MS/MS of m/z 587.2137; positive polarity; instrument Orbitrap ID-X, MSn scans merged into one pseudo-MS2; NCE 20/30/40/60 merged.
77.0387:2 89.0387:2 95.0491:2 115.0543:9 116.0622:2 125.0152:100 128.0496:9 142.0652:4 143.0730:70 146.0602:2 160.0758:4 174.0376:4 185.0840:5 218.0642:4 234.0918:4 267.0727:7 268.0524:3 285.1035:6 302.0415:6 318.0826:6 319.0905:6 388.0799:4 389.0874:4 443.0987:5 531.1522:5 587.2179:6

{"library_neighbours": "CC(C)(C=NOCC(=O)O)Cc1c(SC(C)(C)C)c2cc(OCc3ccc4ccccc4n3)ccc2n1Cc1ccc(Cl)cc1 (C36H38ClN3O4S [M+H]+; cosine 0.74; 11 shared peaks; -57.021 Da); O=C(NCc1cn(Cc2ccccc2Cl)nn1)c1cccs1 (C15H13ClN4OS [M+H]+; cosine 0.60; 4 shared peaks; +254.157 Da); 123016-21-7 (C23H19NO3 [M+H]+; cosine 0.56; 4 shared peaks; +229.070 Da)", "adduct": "[M+H]+", "neutral_mass": "586.2057", "candidate_formulas": "C23H32ClFN8O7 (-0.4 ppm), C34H35ClN2O3S (+1.2 ppm), C29H35FN4O4S2 (-3.3 ppm); 346 CHNOPSFCl formulas within 5 ppm", "formula": "C34H35ClN2O3S", "fragments": "143.0730 C10H9N+, 128.0496 C9H6N+, 125.0152 C7H6Cl+", "smiles": "CC(C)(C)Sc1c(CC(C)(C)C(=O)O)n(Cc2ccc(Cl)cc2)c2ccc(OCc3ccc4ccccc4n3)cc12", "name": "Quiflapon"}
